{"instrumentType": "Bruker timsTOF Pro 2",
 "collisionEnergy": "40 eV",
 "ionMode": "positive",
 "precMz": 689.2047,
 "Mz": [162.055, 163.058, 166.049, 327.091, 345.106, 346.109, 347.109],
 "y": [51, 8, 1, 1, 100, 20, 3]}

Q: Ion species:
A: [2M+H]+
Q: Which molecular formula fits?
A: C15H15F3N2O4
Q: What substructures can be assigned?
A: carboxylic acid; amide; benzene ring; pyrrolidine; trifluoromethyl
Q: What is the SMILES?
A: CNC(=O)c1cccc(C(=O)N2CC(C(=O)O)C(C(F)(F)F)C2)c1
